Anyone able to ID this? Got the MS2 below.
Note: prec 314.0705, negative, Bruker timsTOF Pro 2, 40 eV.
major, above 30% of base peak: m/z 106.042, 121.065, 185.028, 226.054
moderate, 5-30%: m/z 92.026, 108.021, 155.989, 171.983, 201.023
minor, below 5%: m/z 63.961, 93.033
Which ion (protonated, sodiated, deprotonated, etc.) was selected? [M-H]-. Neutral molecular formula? C13H17NO6S. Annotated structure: CCOc1ccc(S(=O)(=O)N2CCOCC2C(=O)O)cc1.
